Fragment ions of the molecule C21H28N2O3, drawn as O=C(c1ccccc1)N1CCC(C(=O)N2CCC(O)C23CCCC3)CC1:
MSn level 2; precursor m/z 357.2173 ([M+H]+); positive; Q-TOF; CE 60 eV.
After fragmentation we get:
# TALL (> 30 %)
77.0389 [C6H5+]	105.0342 [C7H5O+]
# MEDIUM (5–30 %)
79.0546 [C6H7+]
# SHORT (≤ 5 %)
91.0551 [C7H7+]	124.1126 [C8H14N+]
CCS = 185.8
